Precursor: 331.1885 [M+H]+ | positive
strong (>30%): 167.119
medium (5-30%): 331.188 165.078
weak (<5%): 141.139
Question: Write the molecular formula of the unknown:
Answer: C16H22N6O2
Question: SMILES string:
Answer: O=C(NCc1nc(-c2ccco2)n[nH]1)NCC1CCN(C2CC2)C1
Question: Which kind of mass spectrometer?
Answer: Bruker timsTOF Pro 2
Question: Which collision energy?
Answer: 20 eV
Question: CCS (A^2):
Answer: 177.9
